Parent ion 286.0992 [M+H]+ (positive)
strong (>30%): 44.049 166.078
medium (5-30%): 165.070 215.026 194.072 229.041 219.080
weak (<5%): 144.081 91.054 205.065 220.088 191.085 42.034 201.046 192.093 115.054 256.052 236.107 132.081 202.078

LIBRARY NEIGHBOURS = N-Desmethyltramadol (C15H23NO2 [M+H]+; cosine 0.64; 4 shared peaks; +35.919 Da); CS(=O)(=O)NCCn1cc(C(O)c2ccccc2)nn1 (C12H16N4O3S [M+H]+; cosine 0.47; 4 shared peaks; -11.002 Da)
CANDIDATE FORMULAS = C8H12FN9S (-0.4 ppm), C17H16ClNO (-0.4 ppm), C8H20N3O4PS (+2.5 ppm), C12H16ClF4N (+4.2 ppm); 16 CHNOPSFCl formulas within 5 ppm
FORMULA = C17H16ClNO
PRECURSOR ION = C17H17ClNO+
FRAGMENTS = 166.078 C13H10+; 165.070 C13H9+; 44.049 C2H6N+
DIAGNOSTIC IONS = 91.054 = benzyl/tropylium
CLASS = Dibenzoxepines
GROUPS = tertiary amine; benzene ring; pyrrolidine; aryl chloride
SMILES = CN1CC2c3ccccc3Oc3ccc(Cl)cc3C2C1
NAME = Asenapine
INSTRUMENT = Orbitrap ID-X
COLLISION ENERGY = 60% (normalized)
